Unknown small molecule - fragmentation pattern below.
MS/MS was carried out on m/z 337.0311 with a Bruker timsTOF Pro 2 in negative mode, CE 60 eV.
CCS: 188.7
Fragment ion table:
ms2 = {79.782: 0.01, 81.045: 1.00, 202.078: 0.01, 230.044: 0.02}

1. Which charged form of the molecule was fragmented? [M-H]-
2. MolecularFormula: C13H15BrN4O2
3. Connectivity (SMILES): COc1cc(Br)cc(C(=O)NC(C)(C)c2c[nH]nn2)c1
